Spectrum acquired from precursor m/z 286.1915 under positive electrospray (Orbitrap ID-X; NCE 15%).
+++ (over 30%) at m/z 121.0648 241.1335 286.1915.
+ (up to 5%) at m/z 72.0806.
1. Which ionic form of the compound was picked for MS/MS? [M+H]+
2. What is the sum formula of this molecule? C17H23N3O
3. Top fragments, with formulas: 241.1335 C15H17N2O+; 121.0648 C8H9O+
4. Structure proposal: COc1ccc(CN(CCN(C)C)c2ccccn2)cc1
5. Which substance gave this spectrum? Mepyramine
